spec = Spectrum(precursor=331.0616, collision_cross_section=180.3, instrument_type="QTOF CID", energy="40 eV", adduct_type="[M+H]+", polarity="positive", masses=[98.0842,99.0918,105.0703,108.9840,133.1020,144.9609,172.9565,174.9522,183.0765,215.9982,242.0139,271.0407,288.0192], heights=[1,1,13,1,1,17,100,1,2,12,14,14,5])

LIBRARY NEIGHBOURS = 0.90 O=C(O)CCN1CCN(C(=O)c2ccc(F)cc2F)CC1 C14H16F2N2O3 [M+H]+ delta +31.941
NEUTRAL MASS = 330.0538
FORMULA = C14H16Cl2N2O3
PRECURSOR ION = C14H17Cl2N2O3+
GROUPS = carboxylic acid; amide; tertiary amine; benzene ring; piperazine; aryl chloride
SMILES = O=C(O)CCN1CCN(C(=O)c2cc(Cl)cc(Cl)c2)CC1
NAME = 3-[4-(3,5-dichlorobenzoyl)piperazin-1-yl]propanoic acid
